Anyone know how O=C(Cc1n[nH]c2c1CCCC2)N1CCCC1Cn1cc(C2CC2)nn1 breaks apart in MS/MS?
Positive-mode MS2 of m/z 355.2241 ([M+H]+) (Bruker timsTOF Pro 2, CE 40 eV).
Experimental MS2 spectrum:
246.1612|100 163.0880|19 84.0816|15 135.0929|14
Ion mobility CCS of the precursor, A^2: 186.8
